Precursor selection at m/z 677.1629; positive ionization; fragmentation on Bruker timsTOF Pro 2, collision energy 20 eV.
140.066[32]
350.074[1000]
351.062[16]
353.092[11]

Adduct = [2M+Na]+
Neutral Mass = 327.0864
Formula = C11H16F3N3O3S
Precursor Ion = C22H32F6N6NaO6S2+
